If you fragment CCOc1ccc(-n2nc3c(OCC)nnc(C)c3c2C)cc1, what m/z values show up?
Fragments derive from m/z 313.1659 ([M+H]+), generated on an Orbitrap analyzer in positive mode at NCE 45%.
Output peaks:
212.082	23
256.095	12
257.103	35
285.134	100
313.165	9
